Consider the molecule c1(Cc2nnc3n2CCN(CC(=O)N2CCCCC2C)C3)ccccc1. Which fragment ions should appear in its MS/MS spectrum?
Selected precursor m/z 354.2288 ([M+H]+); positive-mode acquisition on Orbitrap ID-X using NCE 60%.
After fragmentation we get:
BEGIN PEAKS
56.0491; 100 "C3H6N+"
91.0538; 84 "C7H7+"
96.0803; 22 "C6H10N+"
98.0960; 26 "C6H12N+"
104.0616; 30
112.1117; 20 "C7H14N+"
118.0648; 35
143.0728; 20
144.0807; 47
171.0918; 39 "C11H11N2+"
172.0870; 60 "C10H10N3+"
186.1028; 20 "C11H12N3+"
190.0978; 85
197.1077; 35
198.1156; 47
199.0983; 30 "C11H11N4+"
199.1233; 45
213.1142; 81 "C12H13N4+"
214.1219; 55
227.1300; 37
END PEAKS
